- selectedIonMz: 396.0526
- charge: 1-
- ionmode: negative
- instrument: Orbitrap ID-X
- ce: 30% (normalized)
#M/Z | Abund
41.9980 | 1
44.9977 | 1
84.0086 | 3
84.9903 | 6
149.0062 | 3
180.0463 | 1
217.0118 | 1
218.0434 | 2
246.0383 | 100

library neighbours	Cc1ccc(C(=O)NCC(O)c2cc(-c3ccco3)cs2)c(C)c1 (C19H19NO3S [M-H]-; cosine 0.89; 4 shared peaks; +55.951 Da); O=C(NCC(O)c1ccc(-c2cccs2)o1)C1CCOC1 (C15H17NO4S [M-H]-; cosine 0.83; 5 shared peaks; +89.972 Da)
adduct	[M-H]-
neutral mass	397.0596
candidate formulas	C18H14F3NO4S (+0.8 ppm), C11H22F2NO6PS2 (+1.1 ppm), C9H21Cl2N5O6S (+2.3 ppm), C10H13F2N7O6S (-4.4 ppm), C12H11N7O9 (-4.9 ppm); 95 CHNOPSFCl formulas within 5 ppm
formula	C18H14F3NO4S
precursor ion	C18H13F3NO4S-
smiles	O=C(NCC(O)c1ccc(-c2cccs2)o1)c1ccc(OC(F)(F)F)cc1
